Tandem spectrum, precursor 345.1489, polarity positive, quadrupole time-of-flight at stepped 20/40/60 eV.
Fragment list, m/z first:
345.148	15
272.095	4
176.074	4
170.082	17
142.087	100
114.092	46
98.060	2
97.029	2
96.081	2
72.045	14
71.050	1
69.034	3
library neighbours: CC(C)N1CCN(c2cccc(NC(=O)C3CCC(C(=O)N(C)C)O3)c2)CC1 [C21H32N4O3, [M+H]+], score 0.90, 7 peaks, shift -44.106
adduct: [M+H]+
neutral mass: 344.1406
formula: C15H24N2O5S
smiles: CN(C)C(=O)C1CCC(C(=O)N(C2CC2)C2CCS(=O)(=O)C2)O1
